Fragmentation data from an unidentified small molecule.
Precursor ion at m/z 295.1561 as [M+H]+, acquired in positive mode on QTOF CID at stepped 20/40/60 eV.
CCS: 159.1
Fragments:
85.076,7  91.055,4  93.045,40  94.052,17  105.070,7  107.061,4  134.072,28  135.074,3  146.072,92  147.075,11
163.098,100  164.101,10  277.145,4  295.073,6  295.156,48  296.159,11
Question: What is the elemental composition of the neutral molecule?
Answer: C17H18N4O
Question: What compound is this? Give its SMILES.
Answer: O=C(CCc1ccccc1)NCCc1nnc2ccccn12
